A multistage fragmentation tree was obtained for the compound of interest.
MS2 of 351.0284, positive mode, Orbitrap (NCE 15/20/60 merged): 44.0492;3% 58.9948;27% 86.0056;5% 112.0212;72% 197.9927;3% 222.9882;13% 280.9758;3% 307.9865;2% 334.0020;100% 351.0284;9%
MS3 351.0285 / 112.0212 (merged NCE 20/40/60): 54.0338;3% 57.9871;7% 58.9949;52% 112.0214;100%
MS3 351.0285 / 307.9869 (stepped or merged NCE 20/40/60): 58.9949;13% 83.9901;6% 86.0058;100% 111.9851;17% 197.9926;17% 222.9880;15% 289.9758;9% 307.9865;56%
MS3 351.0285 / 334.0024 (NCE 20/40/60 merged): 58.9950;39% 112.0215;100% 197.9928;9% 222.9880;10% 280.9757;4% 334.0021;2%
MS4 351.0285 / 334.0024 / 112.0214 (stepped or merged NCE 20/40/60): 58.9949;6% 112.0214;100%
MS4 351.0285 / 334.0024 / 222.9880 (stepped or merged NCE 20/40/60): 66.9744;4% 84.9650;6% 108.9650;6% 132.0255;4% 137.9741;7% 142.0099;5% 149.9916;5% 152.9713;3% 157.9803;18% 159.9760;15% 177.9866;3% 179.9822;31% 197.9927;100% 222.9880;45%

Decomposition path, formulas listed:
C12H11ClF3N4OS+, minus C7H5ClF3N3O gives C5H6NS+
C12H11ClF3N4OS+, minus C2H5N gives C10H6ClF3N3OS+
C12H11ClF3N4OS+, minus H3N gives C12H8ClF3N3OS+, minus C7H2ClF3N2O gives C5H6NS+
C12H11ClF3N4OS+, minus H3N gives C12H8ClF3N3OS+, minus C5H5NS gives C7H3ClF3N2O+
1. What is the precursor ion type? [M+H]+
2. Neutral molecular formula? C12H10ClF3N4OS
3. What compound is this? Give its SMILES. CC(N)c1ncc(C(=O)Nc2cc(C(F)(F)F)c(Cl)cn2)s1
